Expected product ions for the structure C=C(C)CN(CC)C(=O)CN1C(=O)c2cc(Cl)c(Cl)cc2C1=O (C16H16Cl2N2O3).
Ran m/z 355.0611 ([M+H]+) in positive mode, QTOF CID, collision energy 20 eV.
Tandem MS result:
(100.112) 667 C6H14N+
(112.112) 26 C7H14N+
(227.962) 652 C9H4Cl2NO2+
(355.062) 999 C16H17Cl2N2O3+
CCS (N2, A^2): 178.3
